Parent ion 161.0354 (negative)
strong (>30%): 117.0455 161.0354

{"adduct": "[M-H]-", "formula": "C8H6N2O2", "fragments": "117.0455 C7H5N2-", "smiles": "O=C(O)c1c[nH]c2cccnc12", "instrument": "Orbitrap ID-X", "collision_energy": "stepped or merged NCE 20/30/60"}
